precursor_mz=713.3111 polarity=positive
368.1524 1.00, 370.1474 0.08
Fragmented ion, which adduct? [2M+Na]+
Neutral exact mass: 345.1623
Which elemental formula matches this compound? C17H23N5OS
Major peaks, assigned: 368.1524 C17H23N5NaOS+
Which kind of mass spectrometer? Bruker timsTOF Pro 2
CE: 60 eV
Collision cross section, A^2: 283.2
